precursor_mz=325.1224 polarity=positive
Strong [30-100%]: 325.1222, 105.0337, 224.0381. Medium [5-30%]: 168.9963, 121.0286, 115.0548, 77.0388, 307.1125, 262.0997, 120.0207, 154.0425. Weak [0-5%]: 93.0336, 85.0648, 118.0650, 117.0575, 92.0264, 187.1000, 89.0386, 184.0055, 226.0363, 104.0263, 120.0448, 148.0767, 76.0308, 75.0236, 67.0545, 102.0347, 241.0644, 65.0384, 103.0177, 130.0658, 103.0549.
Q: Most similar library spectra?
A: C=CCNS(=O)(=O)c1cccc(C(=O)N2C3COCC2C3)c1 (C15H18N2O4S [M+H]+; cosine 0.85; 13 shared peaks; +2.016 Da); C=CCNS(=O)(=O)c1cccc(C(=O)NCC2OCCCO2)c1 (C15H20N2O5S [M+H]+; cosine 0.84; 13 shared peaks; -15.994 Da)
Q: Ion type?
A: [M+H]+
Q: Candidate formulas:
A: C15H20N2O4S (+2.3 ppm), C12H18F6O3 (-2.7 ppm), C10H18ClF5N4 (+3.4 ppm), C13H17FN6OS (-5.4 ppm), C9H21N6O3PS (+5.5 ppm); 60 CHNOPSFCl formulas within 10 ppm
Q: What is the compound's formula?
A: C15H20N2O4S
Q: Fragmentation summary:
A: 307.1125 C15H19N2O3S+; 224.0381 C10H10NO3S+; 168.9963 C7H5O3S+; 105.0337 C7H5O+; 77.0388 C6H5+
Q: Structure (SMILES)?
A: C=CCNS(=O)(=O)c1cccc(C(=O)NC2CCCOC2)c1
Q: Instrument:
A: Bruker timsTOF Pro 2
Q: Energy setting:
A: 20/40/60 eV combined
Q: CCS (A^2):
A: 180.1
